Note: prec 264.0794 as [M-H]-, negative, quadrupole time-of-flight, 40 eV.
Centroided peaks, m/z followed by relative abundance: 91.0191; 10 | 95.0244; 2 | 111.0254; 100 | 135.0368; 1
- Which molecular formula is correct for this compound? C12H12FN3O3
- Groups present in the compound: amide; benzene ring; aryl fluoride
- Elucidated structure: Cc1nonc1NC(=O)C(C)Oc1ccc(F)cc1
